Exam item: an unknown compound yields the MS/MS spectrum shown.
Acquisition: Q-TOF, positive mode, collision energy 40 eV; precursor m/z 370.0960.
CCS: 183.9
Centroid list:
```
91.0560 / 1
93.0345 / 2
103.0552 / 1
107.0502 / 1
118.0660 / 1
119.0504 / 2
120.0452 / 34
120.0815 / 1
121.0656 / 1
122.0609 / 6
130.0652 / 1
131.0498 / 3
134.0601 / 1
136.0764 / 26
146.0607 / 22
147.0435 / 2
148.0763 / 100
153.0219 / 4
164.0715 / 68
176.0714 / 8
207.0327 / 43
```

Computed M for [M+H]+: 370.0960 - 1.0073 = 369.0887
formula_candidates=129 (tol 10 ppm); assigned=C19H16ClN3O3; error=+1.9 ppm; rdbe=13
Interpretation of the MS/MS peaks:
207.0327 C10H8ClN2O+, loss of C9H9NO2
176.0714 C10H10NO2+, loss of C9H7ClN2O
164.0715 C9H10NO2+, loss of C10H7ClN2O
153.0219 C7H6ClN2+, loss of C12H11NO3
148.0763 C9H10NO+, loss of C10H7ClN2O2
146.0607 C9H8NO+, loss of C10H9ClN2O2
136.0764 C8H10NO+, loss of C11H7ClN2O2
122.0609 C7H8NO+, loss of C12H9ClN2O2
120.0452 C7H6NO+, loss of C12H11ClN2O2
Parts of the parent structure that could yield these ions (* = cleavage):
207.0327 *CCc1nc(-c2cccc(Cl)c2)no1
176.0714 *CN1C(=O)C(C)Oc2ccccc21
164.0715 *N1C(=O)C(C)Oc2ccccc21
The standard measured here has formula C19H16ClN3O3 and structure CC1Oc2ccccc2N(CCc2nc(-c3cccc(Cl)c3)no2)C1=O.
